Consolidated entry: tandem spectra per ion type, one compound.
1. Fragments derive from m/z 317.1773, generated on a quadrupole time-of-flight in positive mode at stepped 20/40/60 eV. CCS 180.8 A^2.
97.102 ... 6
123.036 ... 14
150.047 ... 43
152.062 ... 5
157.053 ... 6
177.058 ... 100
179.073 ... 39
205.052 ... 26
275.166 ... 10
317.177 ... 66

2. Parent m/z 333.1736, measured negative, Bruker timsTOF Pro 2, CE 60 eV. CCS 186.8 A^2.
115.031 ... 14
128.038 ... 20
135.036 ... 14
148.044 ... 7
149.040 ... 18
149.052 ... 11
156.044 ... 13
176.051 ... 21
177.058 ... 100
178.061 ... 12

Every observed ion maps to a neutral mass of 334.1806 from 317.1773 as [M+H-H2O]+; 334.1809 from 333.1736 as [M-H]-.
1. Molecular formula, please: C17H23FN4O2
2. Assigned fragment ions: from the [M+H-H2O]+ precursor, 275.166 C15H20FN4+, 205.052 C9H6FN4O+, 179.073 C8H8FN4+, 177.058 C8H6FN4+, 97.102 C7H13+
3. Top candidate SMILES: CCCC(O)(CCC)CC(=O)Nc1ccc(-c2nc[nH]n2)cc1F
4. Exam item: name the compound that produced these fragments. N-[2-fluoro-4-(1H-1,2,4-triazol-3-yl)phenyl]-3-hydroxy-3-propylhexanamide
